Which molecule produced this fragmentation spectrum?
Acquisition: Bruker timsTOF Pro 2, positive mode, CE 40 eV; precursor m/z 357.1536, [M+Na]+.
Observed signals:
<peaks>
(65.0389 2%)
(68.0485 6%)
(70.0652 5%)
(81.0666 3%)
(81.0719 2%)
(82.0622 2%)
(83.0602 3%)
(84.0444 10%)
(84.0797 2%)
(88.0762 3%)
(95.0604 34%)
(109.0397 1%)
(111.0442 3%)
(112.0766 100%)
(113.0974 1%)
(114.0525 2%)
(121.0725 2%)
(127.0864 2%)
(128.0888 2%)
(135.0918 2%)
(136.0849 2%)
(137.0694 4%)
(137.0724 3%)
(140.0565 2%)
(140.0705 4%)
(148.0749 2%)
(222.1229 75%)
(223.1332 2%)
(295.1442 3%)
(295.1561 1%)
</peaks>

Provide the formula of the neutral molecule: C16H22N4O4. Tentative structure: COCc1cc(CN2CC(C)OC(c3nc(C4CC4)no3)C2)no1.
